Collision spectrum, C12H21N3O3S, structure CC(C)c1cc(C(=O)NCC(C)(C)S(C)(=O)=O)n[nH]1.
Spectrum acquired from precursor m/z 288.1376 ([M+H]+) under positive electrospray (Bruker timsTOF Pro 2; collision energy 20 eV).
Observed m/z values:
strong, >30%: 137.072 [C7H9N2O+] / 208.145 [C11H18N3O+] / 288.138 [C12H22N3O3S+]. medium, 5-30%: 191.118 [C11H15N2O+] / 270.127 [C12H20N3O2S+].
